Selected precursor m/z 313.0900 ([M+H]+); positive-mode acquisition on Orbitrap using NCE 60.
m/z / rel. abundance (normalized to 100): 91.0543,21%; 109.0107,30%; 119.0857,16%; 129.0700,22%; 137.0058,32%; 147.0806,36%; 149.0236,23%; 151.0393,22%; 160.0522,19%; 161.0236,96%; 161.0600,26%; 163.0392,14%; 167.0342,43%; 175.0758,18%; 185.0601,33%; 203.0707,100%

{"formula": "C18H16O3S", "smiles": "CC1(C)C=Cc2c(ccc(C(=O)C=Cc3cccs3)c2O)O1", "name": "SYP-5"}
